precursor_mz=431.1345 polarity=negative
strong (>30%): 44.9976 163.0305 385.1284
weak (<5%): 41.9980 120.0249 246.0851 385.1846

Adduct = [M+HCOO]-
Formula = C17H18F4N4O2
Neutral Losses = CH2O2 (formic acid from the adduct) to 385.1284
Diagnostic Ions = 41.9980 = cyanate
Rdbe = 9
Groups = amide; tertiary amine; benzene ring; piperidine; trifluoromethyl; aryl fluoride
Smiles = O=C(NCC(F)(F)F)C1CCN(Cc2noc(-c3ccc(F)cc3)n2)CC1
Instrument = Orbitrap ID-X
Collision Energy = NCE 15/20/60 merged
